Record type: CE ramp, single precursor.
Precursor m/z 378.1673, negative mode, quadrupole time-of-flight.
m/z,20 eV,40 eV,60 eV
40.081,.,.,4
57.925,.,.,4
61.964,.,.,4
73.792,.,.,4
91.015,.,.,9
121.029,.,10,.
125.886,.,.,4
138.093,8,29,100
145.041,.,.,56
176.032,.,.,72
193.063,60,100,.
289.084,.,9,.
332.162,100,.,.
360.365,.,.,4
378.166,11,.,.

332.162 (C17H22N3O4-) is most intense at low collision energy but is overtaken by 138.093 (C8H12NO-) at high collision energy.
ADDUCT	[M+HCOO]-
FRAGMENTS	332.162 C17H22N3O4-; 193.063 C9H9N2O3-; 145.041 C8H5N2O-; 138.093 C8H12NO-; 121.029 C7H5O2-
FORMULA	C17H23N3O4
SMILES	CC(C)(C)N1CC(NC(=O)NCc2ccc3c(c2)OCO3)CC1=O
NAME	1-[(1,3-dioxaindan-5-yl)methyl]-3-(1-tert-butyl-5-oxopyrrolidin-3-yl)urea
